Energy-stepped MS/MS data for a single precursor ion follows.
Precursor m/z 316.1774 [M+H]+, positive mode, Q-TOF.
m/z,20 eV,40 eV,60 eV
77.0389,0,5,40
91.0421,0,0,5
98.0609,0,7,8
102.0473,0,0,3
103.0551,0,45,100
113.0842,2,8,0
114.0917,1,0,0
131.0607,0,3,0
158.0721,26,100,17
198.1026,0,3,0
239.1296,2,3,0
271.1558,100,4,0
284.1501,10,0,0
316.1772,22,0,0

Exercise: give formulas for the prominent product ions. 284.1501 C15H18N5O+; 271.1558 C15H19N4O+; 158.0721 C9H8N3+; 77.0389 C6H5+. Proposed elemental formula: C16H21N5O2. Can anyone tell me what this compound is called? 2-(methoxymethyl)-1-[(2-phenyl-2H-1,2,3-triazol-4-yl)methyl]pyrrolidine-2-carboxamide. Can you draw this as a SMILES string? COCC1(C(N)=O)CCCN1Cc1cnn(-c2ccccc2)n1.
